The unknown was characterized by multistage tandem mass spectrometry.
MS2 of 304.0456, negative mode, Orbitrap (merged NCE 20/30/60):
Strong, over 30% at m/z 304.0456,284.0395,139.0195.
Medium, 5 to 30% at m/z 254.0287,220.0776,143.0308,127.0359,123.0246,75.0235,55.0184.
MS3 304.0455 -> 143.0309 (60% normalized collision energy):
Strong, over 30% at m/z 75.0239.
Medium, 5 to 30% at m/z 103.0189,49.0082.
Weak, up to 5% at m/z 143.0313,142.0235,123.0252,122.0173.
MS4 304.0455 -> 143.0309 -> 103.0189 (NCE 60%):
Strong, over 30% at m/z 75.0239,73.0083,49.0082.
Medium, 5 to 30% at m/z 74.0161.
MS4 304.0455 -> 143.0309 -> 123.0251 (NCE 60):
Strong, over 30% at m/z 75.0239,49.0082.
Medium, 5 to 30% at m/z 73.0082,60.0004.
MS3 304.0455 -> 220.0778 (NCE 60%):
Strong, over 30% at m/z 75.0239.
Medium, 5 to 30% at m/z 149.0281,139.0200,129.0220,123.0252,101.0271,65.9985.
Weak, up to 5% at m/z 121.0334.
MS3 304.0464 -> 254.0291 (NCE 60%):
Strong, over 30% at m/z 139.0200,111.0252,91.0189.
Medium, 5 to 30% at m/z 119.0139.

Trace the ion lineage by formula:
C12H12F2NO4S- -(CH3FO)-> C11H9FNO3S-
1. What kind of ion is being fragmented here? [M-H]-
2. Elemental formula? C12H13F2NO4S
3. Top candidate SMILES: Cc1cc(F)c(S(=O)(=O)NC(=O)C2(C)COC2)cc1F
